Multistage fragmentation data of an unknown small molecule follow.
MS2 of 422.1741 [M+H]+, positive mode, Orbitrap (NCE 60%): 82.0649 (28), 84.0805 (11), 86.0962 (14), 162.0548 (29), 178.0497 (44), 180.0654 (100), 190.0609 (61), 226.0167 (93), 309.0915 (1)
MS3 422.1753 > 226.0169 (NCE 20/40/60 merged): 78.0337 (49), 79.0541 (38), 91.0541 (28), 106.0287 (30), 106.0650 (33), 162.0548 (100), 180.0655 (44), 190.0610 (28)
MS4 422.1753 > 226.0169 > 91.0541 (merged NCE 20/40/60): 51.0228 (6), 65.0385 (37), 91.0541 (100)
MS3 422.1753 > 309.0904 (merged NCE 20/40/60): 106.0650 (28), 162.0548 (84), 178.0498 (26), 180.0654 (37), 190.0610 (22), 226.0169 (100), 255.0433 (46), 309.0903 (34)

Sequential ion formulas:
C20H28N3O5S+ -(C11H20N2O)-> C9H8NO4S+ -(C2HNO4S)-> C7H7+
C20H28N3O5S+ -(C6H11NO)-> C14H17N2O4S+
1. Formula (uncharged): C20H27N3O5S
2. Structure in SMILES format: C1(NC(=O)C2CCN(S(=O)(=O)c3ccc4c(c3)NC(=O)C(C)O4)CC2)CCCC1
